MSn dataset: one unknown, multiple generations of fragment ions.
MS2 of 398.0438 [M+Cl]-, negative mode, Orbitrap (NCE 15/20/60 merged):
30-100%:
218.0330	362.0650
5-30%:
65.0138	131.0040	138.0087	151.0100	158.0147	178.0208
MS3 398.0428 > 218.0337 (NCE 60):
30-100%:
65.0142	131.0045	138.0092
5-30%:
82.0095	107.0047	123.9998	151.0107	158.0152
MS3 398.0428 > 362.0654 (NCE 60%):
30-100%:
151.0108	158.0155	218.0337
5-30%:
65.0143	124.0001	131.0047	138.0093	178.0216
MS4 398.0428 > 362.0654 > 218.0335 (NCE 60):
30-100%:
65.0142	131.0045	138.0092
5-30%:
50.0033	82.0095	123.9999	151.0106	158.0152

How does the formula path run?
C16H9ClF4N5O- -(C8H5ClN2O)-> C8H4F4N3-
C16H9ClF4N5O- -(ClH)-> C16H8F4N5O- -(C8H4N2O)-> C8H4F4N3-
Question: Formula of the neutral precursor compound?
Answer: C16H9F4N5O
Question: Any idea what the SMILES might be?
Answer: N#Cc1ccc(NC(=O)c2cc3nc(C(F)F)cc(C(F)F)n3n2)cc1
